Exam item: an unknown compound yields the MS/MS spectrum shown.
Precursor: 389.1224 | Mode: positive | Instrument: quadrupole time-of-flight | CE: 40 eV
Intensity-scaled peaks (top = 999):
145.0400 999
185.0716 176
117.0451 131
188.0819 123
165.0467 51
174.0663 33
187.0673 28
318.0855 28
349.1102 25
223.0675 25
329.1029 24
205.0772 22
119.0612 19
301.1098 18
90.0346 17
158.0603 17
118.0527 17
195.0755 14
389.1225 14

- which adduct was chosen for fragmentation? [M+H]+
- Elemental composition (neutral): C19H15F3N4O2
- What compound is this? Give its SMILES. O=C1NCCN(C(=O)c2ccn3ccnc3c2)C1c1ccccc1C(F)(F)F
